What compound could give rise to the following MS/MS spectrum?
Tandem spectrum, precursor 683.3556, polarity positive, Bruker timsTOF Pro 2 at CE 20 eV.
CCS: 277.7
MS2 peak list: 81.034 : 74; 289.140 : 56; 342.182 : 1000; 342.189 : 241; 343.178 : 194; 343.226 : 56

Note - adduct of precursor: [2M+H]+. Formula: C19H23N3O3. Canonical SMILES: O=C(c1ccnc(OC2CCC2)c1)N1CCN(Cc2ccco2)CC1.
